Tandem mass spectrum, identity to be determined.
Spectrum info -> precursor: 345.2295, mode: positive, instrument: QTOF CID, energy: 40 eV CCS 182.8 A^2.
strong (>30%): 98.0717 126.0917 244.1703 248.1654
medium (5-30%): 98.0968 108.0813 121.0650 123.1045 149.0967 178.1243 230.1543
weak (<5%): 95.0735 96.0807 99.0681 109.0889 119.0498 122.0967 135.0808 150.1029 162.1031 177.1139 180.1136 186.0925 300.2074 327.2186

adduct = [M+H]+
formula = C19H28N4O2
smiles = CCc1cccc(OCCN2CCCC(O)(Cc3nncn3C)C2)c1
